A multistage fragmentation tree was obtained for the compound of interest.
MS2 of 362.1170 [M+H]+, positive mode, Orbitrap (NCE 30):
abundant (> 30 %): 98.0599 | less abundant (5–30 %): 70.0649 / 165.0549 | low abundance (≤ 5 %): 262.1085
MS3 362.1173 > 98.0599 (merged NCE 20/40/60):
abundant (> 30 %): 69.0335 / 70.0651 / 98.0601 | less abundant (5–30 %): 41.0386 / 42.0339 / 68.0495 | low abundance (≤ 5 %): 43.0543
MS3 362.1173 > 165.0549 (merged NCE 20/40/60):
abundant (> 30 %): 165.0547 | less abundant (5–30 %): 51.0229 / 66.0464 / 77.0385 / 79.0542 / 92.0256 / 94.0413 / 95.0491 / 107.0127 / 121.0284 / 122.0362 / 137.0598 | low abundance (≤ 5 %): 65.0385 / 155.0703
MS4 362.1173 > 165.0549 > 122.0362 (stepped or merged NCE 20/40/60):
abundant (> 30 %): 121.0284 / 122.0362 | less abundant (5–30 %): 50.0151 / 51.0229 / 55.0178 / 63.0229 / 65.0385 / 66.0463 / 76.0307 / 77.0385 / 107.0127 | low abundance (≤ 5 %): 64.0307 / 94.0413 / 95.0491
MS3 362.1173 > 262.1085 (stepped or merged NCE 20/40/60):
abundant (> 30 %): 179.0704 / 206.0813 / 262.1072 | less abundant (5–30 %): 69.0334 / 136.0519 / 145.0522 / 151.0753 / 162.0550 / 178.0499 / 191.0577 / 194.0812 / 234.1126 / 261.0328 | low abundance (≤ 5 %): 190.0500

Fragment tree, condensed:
C17H20N3O4S+ -(C12H12N2O3S)-> C5H8NO+
C17H20N3O4S+ -(C8H11N3OS)-> C9H9O3+ -(C2H3O)-> C7H6O2+
C17H20N3O4S+ -(C3H4N2S)-> C14H16NO4+
Which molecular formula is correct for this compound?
C17H19N3O4S
Identify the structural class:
Methoxybenzenes
Compound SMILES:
COc1ccc(C(=O)N(CN2CCCC2=O)c2nccs2)cc1OC
Which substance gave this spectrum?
3,4-dimethoxy-N-[(2-oxopyrrolidin-1-yl)methyl]-N-(1,3-thiazol-2-yl)benzamide
